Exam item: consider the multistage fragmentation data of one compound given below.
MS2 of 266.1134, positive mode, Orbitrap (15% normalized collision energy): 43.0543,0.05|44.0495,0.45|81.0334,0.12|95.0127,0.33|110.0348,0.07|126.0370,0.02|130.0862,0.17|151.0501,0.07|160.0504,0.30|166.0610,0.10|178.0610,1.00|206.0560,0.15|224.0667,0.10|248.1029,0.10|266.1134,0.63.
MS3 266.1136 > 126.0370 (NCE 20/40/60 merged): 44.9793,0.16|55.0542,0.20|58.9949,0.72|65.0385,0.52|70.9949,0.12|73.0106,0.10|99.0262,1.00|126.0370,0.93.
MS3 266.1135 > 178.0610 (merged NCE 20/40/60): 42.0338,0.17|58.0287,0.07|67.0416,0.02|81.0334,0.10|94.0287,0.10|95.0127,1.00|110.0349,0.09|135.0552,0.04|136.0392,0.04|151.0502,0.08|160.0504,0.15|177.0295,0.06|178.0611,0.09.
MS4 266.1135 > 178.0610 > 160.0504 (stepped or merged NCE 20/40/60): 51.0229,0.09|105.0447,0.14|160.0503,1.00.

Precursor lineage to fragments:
C12H16N3O4+ -(C4H8O2)-> C8H8N3O2+ -(H2O)-> C8H6N3O+
- What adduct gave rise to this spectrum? [M+H]+
- What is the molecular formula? C12H15N3O4
- Suggested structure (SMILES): CCCOCC(=O)NCc1noc(-c2ccco2)n1
